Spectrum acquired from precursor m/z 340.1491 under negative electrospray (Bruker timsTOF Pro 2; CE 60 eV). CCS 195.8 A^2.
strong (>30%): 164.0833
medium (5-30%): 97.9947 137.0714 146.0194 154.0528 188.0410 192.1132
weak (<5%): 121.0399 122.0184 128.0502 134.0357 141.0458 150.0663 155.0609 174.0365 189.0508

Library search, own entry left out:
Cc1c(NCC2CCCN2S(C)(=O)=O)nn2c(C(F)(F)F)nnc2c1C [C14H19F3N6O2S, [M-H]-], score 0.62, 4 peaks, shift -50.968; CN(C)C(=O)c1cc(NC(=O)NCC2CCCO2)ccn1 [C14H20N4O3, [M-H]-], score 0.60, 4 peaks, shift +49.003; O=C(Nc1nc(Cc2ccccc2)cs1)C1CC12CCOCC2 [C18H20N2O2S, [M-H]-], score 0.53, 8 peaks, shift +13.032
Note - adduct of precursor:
[M-H]-
Identify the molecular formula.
C19H23N3OS
What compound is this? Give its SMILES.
O=C(Nc1nc(Cc2ccccc2)cs1)C1CCN(C2CC2)CC1
